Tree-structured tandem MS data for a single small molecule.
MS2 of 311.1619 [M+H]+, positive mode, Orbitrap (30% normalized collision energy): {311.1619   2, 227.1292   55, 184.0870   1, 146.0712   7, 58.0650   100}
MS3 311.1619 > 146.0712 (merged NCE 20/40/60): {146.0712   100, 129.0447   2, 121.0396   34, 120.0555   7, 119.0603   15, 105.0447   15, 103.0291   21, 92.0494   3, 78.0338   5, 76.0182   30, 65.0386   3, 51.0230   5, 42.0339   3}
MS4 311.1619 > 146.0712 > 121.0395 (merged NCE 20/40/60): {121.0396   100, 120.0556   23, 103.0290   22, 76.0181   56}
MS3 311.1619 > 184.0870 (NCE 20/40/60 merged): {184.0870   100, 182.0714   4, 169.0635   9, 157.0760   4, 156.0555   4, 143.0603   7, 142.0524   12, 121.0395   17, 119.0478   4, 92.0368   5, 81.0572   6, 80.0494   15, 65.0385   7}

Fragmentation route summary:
C16H19N6O+ -(C8H11N3O)-> C8H8N3+
C16H19N6O+ -(C5H9N3O)-> C11H10N3+
Q: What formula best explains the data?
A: C16H18N6O
Q: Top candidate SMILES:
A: Cc1nnc(CN2CC3CN(c4ccc(C#N)cn4)CC3C2)o1
